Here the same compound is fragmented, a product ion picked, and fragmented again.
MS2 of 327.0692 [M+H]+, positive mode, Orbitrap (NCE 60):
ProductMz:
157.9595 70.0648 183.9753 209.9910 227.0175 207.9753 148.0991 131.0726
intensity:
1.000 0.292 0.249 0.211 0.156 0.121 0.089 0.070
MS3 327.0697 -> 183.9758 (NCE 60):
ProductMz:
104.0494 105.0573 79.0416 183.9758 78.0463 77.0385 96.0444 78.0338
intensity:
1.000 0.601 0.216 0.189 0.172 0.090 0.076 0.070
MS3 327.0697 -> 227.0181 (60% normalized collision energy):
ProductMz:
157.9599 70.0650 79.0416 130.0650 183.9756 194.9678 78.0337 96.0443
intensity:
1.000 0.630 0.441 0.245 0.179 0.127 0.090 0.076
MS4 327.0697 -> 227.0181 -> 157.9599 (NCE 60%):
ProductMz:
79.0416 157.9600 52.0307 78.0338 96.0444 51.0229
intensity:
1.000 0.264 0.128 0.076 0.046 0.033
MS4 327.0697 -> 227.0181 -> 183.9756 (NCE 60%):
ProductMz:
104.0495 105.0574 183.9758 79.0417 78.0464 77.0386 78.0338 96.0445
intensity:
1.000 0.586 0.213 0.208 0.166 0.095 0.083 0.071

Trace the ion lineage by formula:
C14H20BrN2O2+ -(C7H13NO2)-> C7H7BrN+
C14H20BrN2O2+ -(C5H8O2)-> C9H12BrN2+ -(C4H7N)-> C5H5BrN+
C14H20BrN2O2+ -(C5H8O2)-> C9H12BrN2+ -(C2H5N)-> C7H7BrN+
{"formula": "C14H19BrN2O2", "smiles": "CC(C)(C)OC(=O)N1CCCC1c1cncc(Br)c1"}
